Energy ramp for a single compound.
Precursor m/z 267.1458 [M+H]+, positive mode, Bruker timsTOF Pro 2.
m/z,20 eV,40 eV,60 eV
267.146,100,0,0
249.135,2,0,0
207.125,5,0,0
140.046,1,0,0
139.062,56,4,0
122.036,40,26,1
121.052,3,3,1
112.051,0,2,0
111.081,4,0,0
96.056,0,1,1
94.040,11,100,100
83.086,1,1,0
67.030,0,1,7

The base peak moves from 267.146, C12H19N4O3+, at the lowest energy to 94.040, C4H4N3+, at the highest.
fragments	139.062 C5H7N4O+; 122.036 C5H4N3O+; 94.040 C4H4N3+
formula	C12H18N4O3
smiles	CCC(CC)(CC(=O)O)NC(=O)c1nccnc1N
